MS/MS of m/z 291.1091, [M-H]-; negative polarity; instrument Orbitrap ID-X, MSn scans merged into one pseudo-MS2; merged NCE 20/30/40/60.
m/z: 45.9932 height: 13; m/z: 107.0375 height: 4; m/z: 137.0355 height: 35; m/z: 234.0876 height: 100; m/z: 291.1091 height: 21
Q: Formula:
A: C13H16N4O4
Q: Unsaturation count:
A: 8
Q: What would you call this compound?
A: Glycyl-N-(4-nitrophenyl)-L-prolinamide
Q: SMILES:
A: NCC(=O)N1CCCC1C(=O)Nc1ccc([N+](=O)[O-])cc1
